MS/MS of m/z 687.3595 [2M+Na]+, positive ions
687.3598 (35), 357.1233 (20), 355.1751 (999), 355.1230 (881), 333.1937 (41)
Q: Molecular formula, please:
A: C17H24N4O3
Q: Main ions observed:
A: 355.1751 C17H24N4NaO3+
Q: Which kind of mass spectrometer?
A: Bruker timsTOF Pro 2
Q: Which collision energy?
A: 20 eV
Q: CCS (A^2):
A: 264.3
